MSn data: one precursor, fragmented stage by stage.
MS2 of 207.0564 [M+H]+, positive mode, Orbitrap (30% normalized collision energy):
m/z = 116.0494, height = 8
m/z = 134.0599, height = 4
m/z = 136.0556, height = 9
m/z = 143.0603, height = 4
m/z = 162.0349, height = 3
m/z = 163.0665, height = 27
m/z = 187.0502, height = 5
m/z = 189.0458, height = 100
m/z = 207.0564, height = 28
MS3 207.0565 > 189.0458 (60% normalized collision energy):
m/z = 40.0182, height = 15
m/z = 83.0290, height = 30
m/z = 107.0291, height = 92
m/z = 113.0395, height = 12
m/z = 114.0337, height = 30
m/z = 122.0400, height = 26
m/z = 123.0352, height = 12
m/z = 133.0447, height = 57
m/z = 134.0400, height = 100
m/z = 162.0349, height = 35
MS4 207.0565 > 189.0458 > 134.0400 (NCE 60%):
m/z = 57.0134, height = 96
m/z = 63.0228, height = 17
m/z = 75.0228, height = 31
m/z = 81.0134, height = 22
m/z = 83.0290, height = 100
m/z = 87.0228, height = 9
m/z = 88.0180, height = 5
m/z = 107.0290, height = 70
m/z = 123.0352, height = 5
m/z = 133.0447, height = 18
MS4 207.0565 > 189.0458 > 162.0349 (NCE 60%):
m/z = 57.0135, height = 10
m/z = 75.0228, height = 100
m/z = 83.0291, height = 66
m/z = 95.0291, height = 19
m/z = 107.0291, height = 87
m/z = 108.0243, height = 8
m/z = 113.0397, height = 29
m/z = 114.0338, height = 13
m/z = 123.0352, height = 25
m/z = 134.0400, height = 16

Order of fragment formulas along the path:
C10H8FN2O2+ -(H2O)-> C10H6FN2O+ -(C2HNO)-> C8H5FN+
C10H8FN2O2+ -(H2O)-> C10H6FN2O+ -(CHN)-> C9H5FNO+
formula	C10H7FN2O2
smiles	O=C(O)c1cn[nH]c1-c1ccccc1F
name	3-(2-FLUOROPHENYL)-1H-PYRAZOLE-4-CARBOXYLIC ACID
